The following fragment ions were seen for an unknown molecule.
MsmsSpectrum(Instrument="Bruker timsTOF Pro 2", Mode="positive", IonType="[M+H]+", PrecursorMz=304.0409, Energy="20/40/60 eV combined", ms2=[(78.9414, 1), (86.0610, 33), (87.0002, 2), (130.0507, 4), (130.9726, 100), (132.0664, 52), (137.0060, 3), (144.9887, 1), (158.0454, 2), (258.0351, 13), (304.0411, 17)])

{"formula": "C12H14ClNO4S", "smiles": "OC(=O)C1CN(C(=O)CCc2ccc(Cl)s2)CCO1"}
